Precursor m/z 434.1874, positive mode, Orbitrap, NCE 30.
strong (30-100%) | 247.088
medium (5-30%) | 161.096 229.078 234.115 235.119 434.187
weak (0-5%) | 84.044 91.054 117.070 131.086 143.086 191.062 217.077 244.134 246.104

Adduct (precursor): [M+H]+
Monoisotopic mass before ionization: 433.1802
State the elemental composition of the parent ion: C25H25FN3O3+
Annotate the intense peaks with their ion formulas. 229.078 C13H10FN2O+, 161.096 C11H13O+, 143.086 C11H11+
Formula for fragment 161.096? C11H13O+
Precursor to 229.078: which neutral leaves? C12H15NO2
What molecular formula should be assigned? C25H24FN3O3
Ring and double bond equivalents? 15
Functional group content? amide, benzene ring, aryl fluoride
Structure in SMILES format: c1ccccc1C1(C(=O)N2CC(n3nc(-c4cccc(F)c4)ccc3=O)C2)CCOCC1
